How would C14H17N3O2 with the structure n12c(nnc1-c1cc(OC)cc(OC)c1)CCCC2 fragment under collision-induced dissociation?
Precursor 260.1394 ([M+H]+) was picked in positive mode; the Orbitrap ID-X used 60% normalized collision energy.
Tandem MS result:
**>30%** 164.0704 202.0973 [C11H12N3O+]
**5-30%** 190.0860 217.1210 219.1002 [C11H13N3O2+] 245.1158 [C13H15N3O2+] 260.1390 [C14H18N3O2+]
**<5%** 204.0766 [C10H10N3O2+] 230.0922 [C12H12N3O2+]
